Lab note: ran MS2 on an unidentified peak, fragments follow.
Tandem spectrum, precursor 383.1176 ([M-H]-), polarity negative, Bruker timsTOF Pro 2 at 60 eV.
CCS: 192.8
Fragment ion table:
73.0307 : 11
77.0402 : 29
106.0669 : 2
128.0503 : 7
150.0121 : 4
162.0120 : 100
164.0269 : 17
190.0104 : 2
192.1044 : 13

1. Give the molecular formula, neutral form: C21H21ClN2O3
2. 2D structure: CC(CN(Cc1ccccc1)C(=O)Cc1c[nH]c2cc(Cl)ccc12)C(=O)O
